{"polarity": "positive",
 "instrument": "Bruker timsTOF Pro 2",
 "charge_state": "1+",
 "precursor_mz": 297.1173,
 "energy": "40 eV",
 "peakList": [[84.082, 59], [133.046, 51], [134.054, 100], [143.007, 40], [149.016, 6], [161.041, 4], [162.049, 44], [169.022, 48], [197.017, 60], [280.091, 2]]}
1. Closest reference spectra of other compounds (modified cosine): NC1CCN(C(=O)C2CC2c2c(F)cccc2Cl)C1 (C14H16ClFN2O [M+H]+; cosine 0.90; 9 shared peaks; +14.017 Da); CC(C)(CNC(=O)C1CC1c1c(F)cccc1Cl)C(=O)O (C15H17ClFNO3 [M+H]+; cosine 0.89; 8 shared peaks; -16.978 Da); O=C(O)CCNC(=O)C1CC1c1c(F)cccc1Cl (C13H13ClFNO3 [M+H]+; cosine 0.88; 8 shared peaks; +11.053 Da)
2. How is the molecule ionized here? [M+H]+
3. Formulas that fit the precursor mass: C15H18ClFN2O (+2.9 ppm), C13H14F2N4O2 (+5.2 ppm), C10H18F2N4O2S (-6.2 ppm); 34 CHNOPSFCl formulas within 10 ppm
4. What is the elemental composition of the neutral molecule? C15H18ClFN2O
5. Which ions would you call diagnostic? 84.082 = tetrahydropyridinium (piperidine type)
6. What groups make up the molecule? amide; primary amine; benzene ring; piperidine; aryl fluoride; aryl chloride
7. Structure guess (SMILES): NC1CCCN(C(=O)C2CC2c2c(F)cccc2Cl)C1
